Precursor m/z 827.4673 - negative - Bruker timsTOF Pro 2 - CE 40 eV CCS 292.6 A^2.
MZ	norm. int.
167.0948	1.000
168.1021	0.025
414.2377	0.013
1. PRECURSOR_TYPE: [2M-H]-
2. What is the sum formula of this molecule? C21H30N6O3
3. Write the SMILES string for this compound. CCCN(CCC)C(=O)c1ccc(NC(=O)N2CCC(c3nc(=O)[nH][nH]3)CC2)cc1
